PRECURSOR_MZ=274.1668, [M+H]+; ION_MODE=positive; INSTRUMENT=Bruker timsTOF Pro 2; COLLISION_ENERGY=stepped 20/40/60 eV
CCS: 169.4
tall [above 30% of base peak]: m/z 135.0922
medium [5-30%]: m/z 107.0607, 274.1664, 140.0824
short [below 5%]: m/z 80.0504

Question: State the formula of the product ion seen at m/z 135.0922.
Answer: C8H11N2+
Question: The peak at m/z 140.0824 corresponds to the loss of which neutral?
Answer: C8H10N2
Question: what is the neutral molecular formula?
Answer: C14H19N5O
Question: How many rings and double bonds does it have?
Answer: 8
Question: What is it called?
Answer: 2-methoxy-6-methyl-N-({4H,5H,6H,7H-pyrazolo[1,5-a]pyridin-3-yl}methyl)pyrimidin-4-amine
Question: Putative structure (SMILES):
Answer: COc1nc(C)cc(NCc2cnn3c2CCCC3)n1
